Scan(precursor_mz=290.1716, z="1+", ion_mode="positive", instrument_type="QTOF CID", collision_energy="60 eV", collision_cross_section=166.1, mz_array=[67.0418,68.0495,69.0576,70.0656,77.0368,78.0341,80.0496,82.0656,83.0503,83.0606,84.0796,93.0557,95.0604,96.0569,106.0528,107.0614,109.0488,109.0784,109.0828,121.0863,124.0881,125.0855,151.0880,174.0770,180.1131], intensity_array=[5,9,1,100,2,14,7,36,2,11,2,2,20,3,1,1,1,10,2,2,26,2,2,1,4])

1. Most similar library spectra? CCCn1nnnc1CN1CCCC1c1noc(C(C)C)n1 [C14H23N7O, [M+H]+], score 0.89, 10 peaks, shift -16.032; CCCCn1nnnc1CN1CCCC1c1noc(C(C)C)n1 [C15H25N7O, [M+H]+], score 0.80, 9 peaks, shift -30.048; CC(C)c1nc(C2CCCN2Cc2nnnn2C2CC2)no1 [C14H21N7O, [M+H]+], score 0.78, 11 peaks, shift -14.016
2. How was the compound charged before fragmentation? [M+H]+
3. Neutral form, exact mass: 289.1651
4. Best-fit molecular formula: C13H19N7O
5. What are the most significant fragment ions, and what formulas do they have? 124.0881 C6H10N3+; 82.0656 C5H8N+; 70.0656 C4H8N+
6. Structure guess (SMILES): CCc1nc(C2CCCN2Cc2nnnn2C2CC2)no1
